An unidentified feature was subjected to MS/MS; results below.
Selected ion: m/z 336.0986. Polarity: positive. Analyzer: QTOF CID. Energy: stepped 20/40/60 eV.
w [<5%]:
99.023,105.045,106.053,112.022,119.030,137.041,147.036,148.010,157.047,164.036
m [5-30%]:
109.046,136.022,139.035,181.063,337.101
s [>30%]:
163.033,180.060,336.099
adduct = [M+H]+
neutral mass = 335.0904
precursor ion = C16H16F2N3OS+
fragments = 139.035 C8H5F2+
formula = C16H15F2N3OS
rdbe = 10
groups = alcohol, aniline nitrogen, benzene ring, thiophene, pyrimidine, aryl fluoride
smiles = Cc1nc(NC(CO)c2ccc(F)cc2F)c2c(C)csc2n1
